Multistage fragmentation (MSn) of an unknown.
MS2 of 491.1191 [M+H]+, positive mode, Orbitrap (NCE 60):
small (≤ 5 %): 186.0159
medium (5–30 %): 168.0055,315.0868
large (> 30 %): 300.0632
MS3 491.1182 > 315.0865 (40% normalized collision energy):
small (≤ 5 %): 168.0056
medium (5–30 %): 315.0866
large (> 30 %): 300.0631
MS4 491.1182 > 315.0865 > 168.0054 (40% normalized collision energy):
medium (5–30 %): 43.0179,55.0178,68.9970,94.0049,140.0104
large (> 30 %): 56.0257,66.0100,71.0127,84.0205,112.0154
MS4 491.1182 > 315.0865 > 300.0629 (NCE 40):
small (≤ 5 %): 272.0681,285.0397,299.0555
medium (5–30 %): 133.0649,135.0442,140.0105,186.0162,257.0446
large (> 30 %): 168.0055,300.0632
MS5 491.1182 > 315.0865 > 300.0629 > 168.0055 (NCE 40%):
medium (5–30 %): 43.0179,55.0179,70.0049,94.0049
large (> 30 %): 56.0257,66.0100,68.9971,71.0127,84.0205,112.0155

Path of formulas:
C23H23O12+ -(C6H8O6)-> C17H15O6+ -(CH3)-> C16H12O6+
Formula: C23H22O12. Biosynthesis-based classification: Shikimates and Phenylpropanoids; Flavonoids; Flavones. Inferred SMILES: COc1ccc(-c2cc(=O)c3c(O)c(OC)c(OC4OC(C(=O)O)C(O)C(O)C4O)cc3o2)cc1. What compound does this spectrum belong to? Comanthoside B. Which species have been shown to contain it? Comanthosphace japonica.
